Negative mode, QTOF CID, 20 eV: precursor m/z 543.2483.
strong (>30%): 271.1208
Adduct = [2M-H]-
Formula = C14H16N4O2
Fragments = 271.1208 C14H15N4O2-
